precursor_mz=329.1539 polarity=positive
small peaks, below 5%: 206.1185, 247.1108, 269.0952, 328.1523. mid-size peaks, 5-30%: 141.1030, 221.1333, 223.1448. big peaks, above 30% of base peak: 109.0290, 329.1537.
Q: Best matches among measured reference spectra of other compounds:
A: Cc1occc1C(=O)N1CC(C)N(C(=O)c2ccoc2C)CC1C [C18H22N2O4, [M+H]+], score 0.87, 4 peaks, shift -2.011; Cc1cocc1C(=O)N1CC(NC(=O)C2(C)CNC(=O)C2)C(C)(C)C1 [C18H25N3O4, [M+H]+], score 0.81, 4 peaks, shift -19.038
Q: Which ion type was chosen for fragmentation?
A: [M+H]+
Q: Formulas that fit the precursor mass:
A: C18H23F3S (-1.9 ppm), C15H24N2O4S (+2.9 ppm), C12H23ClF2N4O2 (-3.5 ppm); 50 CHNOPSFCl formulas within 10 ppm
Q: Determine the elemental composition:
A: C15H24N2O4S
Q: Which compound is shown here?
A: N-{[1-(2-methylfuran-3-carbonyl)piperidin-3-yl]methyl}propane-2-sulfonamide
Q: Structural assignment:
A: Cc1occc1C(=O)N1CCCC(CNS(=O)(=O)C(C)C)C1
Q: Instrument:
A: Bruker timsTOF Pro 2
Q: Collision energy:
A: 20 eV
Q: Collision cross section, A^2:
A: 172.2
